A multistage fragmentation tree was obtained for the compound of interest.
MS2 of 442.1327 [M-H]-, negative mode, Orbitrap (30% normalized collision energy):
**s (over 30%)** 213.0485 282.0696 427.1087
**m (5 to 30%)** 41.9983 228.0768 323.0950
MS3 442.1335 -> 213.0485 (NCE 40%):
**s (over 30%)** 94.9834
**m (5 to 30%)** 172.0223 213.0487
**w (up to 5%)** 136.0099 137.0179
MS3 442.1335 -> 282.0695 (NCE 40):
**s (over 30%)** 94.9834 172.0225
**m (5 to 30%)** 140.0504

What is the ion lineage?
C24H20N5O2S- -(C12H11N3O2)-> C12H9N2S-
FORMULA: C24H21N5O2S
SMILES: Cc1nn(-c2ccccc2)c2sc(C(=O)Nc3c(C)n(C)n(-c4ccccc4)c3=O)cc12
